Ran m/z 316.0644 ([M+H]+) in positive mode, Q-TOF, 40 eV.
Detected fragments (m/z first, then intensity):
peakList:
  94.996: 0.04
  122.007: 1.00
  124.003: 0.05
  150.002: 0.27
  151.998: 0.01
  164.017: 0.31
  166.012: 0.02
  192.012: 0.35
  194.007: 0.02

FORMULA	C16H13NO4S
SMILES	COc1ccc(OC(=O)c2nc(-c3cccs3)oc2C)cc1
NAME	4-methoxyphenyl 5-methyl-2-(thiophen-2-yl)-1,3-oxazole-4-carboxylate
